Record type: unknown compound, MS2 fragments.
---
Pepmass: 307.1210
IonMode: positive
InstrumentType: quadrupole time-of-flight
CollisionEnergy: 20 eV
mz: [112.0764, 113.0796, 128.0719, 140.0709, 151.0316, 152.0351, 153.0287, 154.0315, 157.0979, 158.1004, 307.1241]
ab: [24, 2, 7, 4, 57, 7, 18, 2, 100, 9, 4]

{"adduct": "[M+H]+", "neutral_mass": "306.1135", "formula": "C16H19ClN2O2", "smiles": "CC1(C(=O)NC2CCc3c(Cl)cccc32)CCC(=O)NC1"}
